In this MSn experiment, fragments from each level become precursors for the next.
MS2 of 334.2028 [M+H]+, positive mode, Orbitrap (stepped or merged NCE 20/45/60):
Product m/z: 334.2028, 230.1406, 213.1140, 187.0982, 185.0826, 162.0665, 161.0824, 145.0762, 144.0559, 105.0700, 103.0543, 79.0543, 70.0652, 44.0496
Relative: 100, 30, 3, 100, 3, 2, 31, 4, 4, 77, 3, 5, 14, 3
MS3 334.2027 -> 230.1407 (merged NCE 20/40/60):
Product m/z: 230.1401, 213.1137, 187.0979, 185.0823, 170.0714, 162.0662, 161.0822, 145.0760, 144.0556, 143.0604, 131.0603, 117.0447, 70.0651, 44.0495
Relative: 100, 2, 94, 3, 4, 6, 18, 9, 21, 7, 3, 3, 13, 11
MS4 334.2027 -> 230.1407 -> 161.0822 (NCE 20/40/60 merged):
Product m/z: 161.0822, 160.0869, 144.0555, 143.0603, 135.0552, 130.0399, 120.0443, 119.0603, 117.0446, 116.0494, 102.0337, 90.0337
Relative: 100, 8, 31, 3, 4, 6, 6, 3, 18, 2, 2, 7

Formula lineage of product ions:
C20H24N5+ -(C8H8)-> C12H16N5+
{"formula": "C20H23N5", "smiles": "CC(Nc1nc(N2CCNCC2)nc2ccccc12)c1ccccc1"}
